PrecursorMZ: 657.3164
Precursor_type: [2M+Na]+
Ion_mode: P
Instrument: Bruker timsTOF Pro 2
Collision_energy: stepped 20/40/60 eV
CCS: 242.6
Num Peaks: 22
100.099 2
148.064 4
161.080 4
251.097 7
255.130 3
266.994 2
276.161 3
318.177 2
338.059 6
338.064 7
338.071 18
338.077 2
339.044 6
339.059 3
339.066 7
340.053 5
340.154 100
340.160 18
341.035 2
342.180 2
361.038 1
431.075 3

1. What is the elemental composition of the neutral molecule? C16H20FN5O
2. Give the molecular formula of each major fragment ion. 161.080 C6H10N4Na+
3. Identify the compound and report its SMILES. CC(C)c1nc(CN2CCC(=O)N(C)c3cc(F)ccc32)n[nH]1
